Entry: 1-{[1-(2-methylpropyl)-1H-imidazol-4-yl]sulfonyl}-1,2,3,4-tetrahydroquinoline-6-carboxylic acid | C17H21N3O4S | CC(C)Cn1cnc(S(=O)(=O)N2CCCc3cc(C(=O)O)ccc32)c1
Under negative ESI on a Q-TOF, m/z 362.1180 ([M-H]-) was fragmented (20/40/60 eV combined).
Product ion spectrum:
'362.116','1000' [C17H20N3O4S-]
'318.128','99' [C16H20N3O2S-]
'262.066','119' [C12H12N3O2S-]
'187.053','52'
'175.065','420' [C10H9NO2-]
'174.059','30'
'131.074','382' [C9H9N-]
'130.067','43' [C9H8N-]
'129.986','20'
Ion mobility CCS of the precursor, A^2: 187.2
